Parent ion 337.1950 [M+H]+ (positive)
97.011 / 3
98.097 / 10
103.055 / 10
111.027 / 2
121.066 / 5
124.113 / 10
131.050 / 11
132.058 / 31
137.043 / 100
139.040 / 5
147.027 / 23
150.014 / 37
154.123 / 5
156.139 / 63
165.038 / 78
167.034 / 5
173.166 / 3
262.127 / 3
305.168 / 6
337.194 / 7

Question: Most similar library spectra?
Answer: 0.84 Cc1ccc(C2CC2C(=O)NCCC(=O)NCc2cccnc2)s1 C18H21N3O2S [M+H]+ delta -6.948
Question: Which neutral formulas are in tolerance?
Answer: C18H28N2O2S (+1.7 ppm), C13H29ClN6S (+4.3 ppm), C13H26F2N6S (-9.1 ppm); 32 CHNOPSFCl formulas within 10 ppm
Question: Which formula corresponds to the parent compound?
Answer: C18H28N2O2S
Question: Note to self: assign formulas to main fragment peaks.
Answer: 165.038 C9H9OS+; 156.139 C9H18NO+; 137.043 C8H9S+
Question: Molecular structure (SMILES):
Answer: COCCN1CCC(CNC(=O)C2CC2c2ccc(C)s2)CC1
Question: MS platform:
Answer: Bruker timsTOF Pro 2
Question: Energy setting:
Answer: 40 eV
Question: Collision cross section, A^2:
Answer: 186.6
